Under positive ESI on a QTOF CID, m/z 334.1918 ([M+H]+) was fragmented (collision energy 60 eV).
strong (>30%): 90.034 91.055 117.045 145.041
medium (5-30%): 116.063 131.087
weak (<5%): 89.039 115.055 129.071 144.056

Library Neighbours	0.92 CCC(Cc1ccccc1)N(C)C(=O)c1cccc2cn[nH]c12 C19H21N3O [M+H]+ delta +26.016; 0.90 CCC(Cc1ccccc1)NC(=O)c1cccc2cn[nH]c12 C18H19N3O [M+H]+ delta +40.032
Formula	C21H23N3O
Smiles	CCCN(C(=O)c1cccc2cn[nH]c12)C1CCc2ccccc2C1
